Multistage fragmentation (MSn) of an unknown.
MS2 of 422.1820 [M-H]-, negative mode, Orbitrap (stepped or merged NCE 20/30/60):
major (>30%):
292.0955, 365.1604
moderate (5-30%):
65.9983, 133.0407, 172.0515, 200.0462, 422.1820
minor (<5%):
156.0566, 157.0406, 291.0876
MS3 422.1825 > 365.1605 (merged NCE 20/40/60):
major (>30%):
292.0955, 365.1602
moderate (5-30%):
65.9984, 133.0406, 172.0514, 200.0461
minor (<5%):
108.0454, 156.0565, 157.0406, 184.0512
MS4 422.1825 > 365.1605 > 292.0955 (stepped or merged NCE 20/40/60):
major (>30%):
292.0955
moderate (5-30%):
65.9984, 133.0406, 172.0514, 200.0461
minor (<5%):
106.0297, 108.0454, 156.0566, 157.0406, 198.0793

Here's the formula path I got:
C22H24N5O4- -(C2H3NO)-> C20H21N4O3- -(C4H9O)-> C16H12N4O2-
FORMULA	C22H25N5O4
SMILES	CNC(=O)Nc1cc(Oc2cncc(C)c2)c(-c2ccc(OCC(C)(C)O)nc2)cn1
